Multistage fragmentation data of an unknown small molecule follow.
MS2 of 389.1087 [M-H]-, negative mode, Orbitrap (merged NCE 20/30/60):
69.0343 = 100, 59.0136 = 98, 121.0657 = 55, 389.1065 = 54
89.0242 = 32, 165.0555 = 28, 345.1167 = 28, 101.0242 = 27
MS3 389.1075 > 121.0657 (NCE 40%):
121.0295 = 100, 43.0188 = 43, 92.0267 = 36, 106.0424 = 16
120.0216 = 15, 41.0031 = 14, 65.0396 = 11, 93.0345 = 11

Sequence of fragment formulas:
C16H21O11- -(C8H12O10)-> C8H9O-
Which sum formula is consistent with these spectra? C16H22O11. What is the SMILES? C=CC1C(OC2OC(CO)C(O)C(O)C2O)OC=C(C(=O)O)C1CC(=O)O. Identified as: Secologanoside. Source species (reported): Sinoadina racemosa, Poraqueiba guianensis and others.
